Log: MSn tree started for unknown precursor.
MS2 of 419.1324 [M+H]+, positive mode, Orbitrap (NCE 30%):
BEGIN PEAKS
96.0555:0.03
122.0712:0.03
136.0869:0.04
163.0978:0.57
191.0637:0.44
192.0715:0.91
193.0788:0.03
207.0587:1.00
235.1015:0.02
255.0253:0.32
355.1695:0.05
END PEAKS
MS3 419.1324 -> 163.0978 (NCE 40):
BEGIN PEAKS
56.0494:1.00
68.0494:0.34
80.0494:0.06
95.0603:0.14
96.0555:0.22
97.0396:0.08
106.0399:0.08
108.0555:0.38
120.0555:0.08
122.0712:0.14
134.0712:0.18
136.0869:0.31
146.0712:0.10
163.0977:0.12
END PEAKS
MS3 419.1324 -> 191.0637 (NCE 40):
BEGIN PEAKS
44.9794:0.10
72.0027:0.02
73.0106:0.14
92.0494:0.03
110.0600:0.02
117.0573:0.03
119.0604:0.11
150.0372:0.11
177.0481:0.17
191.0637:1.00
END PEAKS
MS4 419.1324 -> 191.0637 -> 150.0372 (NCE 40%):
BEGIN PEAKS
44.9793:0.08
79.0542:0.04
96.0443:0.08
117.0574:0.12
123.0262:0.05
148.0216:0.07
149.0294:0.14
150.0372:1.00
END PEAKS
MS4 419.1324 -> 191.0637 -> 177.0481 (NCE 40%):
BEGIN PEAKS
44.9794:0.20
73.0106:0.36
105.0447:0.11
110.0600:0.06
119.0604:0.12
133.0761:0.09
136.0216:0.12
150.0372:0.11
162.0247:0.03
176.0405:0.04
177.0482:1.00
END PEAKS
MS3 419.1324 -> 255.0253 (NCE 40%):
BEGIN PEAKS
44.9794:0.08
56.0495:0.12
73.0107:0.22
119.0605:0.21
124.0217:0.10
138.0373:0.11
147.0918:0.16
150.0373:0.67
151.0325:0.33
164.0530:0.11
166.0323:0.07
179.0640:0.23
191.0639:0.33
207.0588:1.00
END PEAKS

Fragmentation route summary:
C18H23N6O2S2+ -(C10H12N2O2S2)-> C8H11N4+
C18H23N6O2S2+ -(C8H12N4O2S)-> C10H11N2S+ -(C2H3N)-> C8H8NS+
C18H23N6O2S2+ -(C8H12N4O2S)-> C10H11N2S+ -(CH2)-> C9H9N2S+
C18H23N6O2S2+ -(C8H12N4)-> C10H11N2O2S2+
- Molecular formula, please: C18H22N6O2S2
- Structure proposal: Cc1csc(-c2cc(S(=O)(=O)N3CCN(c4ncccn4)CC3)c(C)n2C)n1
- Identified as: 2-(4-{[1,2-dimethyl-5-(4-methyl-1,3-thiazol-2-yl)-1H-pyrrol-3-yl]sulfonyl}piperazin-1-yl)pyrimidine
